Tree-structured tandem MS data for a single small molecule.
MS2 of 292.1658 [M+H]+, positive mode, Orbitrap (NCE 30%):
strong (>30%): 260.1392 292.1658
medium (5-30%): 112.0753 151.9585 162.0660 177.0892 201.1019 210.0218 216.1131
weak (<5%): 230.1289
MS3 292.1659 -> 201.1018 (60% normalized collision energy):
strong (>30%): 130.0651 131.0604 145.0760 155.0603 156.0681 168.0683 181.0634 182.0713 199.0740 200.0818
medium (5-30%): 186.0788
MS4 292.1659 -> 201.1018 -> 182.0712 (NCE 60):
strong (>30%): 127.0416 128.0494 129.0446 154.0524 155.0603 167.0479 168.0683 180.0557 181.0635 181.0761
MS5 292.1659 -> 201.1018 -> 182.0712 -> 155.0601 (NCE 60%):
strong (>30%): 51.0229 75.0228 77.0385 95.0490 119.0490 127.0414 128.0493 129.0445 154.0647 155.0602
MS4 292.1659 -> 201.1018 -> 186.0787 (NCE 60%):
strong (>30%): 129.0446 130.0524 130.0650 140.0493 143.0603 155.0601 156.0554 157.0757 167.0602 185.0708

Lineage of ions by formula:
C15H22N3O3+ -(C3H9NO2)-> C12H13N2O+ -(CH3)-> C11H10N2O+
formula	C15H21N3O3
smiles	COC1(CNc2cc(C)nc3onc(C)c23)CCOCC1
